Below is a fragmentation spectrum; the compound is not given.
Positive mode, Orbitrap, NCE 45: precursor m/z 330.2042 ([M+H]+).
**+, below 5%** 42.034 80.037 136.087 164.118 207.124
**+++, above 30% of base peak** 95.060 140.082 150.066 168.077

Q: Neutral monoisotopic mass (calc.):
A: 329.1964
Q: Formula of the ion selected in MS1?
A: C16H24N7O+
Q: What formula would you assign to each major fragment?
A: 164.118 C9H14N3+; 150.066 C7H8N3O+; 95.060 C5H7N2+
Q: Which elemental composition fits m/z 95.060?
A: C5H7N2+
Q: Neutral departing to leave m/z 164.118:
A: C7H10N4O
Q: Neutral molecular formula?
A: C16H23N7O
Q: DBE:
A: 9
Q: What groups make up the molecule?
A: amide; piperidine
Q: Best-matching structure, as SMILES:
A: CCn1cnnc1C1CCCN(C(=O)c2cnc(N(C)C)cn2)C1
